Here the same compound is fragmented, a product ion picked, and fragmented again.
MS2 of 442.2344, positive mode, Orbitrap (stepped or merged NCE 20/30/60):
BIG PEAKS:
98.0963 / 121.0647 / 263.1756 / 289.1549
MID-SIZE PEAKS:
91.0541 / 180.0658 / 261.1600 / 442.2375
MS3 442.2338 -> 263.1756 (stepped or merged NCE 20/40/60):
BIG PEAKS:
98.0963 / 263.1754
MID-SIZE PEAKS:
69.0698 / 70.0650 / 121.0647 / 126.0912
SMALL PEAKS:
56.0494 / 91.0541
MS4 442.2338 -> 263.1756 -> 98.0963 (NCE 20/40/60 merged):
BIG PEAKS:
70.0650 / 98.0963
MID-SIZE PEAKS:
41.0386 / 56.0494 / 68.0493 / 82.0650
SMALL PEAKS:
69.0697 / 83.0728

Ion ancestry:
C24H32N3O5+ -(C9H9NO3)-> C15H23N2O2+ -(C9H11NO2)-> C6H12N+
1. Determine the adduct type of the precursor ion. [M+H]+
2. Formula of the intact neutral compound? C24H31N3O5
3. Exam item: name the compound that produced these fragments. N1-(3,5-DIMETHOXYPHENYL)-N3-[(3-METHOXYPHENYL)METHYL]-3-METHYLPIPERIDINE-1,3-DICARBOXAMIDE
4. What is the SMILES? COc1cccc(CNC(=O)C2(C)CCCN(C(=O)Nc3cc(OC)cc(OC)c3)C2)c1
